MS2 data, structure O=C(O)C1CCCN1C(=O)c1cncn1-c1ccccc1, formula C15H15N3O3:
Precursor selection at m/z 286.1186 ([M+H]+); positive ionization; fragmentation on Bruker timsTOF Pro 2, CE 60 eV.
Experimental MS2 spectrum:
strong (>30%): 116.0504 117.0580 145.0770
medium (5-30%): 77.0394 89.0391 91.0550 95.0247 104.0503 118.0656 128.0502 143.0614 171.0566
Collision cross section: 163.7
